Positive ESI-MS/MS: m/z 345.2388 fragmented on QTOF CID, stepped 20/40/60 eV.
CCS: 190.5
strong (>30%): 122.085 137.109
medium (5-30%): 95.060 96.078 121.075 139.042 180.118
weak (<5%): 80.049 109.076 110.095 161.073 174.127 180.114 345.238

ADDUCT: [M+H]+
FORMULA: C18H28N6O
SMILES: CN1C(=O)CC(CNCc2c[nH]nc2C(C)(C)C)C1c1cnn(C)c1
